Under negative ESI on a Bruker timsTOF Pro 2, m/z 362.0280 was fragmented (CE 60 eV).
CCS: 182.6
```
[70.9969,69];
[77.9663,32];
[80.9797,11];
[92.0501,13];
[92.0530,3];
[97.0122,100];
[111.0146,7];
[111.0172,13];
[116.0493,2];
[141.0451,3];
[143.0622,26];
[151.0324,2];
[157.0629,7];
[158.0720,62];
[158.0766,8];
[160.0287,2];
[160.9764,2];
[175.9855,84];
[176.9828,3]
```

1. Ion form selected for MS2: [M-H]-
2. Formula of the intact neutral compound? C15H13N3O4S2
3. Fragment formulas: 175.9855 C5H6NO2S2-, 158.0720 C9H8N3-, 143.0622 C9H7N2-, 97.0122 C5H5S-, 77.9663 NO2S-
4. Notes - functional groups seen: carboxylic acid; sulfonamide; benzene ring; thiophene; pyrazole
5. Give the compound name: 3-methyl-5-[(1-phenyl-1H-pyrazol-3-yl)sulfamoyl]thiophene-2-carboxylic acid
6. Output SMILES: Cc1cc(S(=O)(=O)Nc2ccn(-c3ccccc3)n2)sc1C(=O)O
